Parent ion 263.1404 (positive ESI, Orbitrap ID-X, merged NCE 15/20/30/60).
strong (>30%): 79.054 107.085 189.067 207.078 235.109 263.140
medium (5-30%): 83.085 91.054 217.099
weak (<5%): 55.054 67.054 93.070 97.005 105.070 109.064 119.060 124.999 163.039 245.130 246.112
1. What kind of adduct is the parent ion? [M+H]+
2. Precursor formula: C12H24O4P+
3. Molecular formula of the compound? C12H23O4P
4. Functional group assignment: ketone
5. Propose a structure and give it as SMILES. CCOP(=O)(CC(=O)C1CCCCC1)OCC
